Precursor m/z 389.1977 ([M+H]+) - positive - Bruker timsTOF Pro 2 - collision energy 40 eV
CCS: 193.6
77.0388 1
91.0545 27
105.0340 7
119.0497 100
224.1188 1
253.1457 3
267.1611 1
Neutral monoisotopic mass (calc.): 388.1899
Elemental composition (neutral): C23H24N4O2
SMILES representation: Cc1ccccc1C(=O)N1CCCC(c2n[nH]cc2NC(=O)c2ccccc2)C1
